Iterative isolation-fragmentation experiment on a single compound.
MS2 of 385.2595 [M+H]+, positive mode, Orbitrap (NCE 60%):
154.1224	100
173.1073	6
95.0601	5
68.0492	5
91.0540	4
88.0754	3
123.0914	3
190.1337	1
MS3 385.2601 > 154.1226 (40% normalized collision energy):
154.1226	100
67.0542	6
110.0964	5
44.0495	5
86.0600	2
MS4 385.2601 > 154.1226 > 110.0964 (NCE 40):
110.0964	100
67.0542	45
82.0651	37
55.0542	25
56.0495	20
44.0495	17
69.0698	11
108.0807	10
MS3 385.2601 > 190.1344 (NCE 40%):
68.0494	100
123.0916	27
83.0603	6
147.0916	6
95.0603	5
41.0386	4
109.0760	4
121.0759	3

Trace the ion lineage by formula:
C22H33N4O2+ -(C13H17N3O)-> C9H16NO+ -(C2H4O)-> C7H12N+
C22H33N4O2+ -(C11H17NO2)-> C11H16N3+
Q: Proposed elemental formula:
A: C22H32N4O2
Q: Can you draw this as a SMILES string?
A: Cn1nccc1C1=CC2CCC(C1)N2C(=O)CC1(N2CCOCC2)CCCC1
